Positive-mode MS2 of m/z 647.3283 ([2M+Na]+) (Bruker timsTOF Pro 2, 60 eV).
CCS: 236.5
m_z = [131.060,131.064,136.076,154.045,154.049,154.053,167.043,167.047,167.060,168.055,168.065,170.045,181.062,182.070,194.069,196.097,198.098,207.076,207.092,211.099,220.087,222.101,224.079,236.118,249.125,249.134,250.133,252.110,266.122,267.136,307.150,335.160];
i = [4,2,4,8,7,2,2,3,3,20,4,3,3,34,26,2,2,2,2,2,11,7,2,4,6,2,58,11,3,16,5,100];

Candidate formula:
C16H20N6O
What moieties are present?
alcohol; tertiary amine; pyridine; piperidine; imidazole
Structure, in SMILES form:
OC1(Cn2ccnn2)CCCN(Cc2cn3ccccc3n2)C1
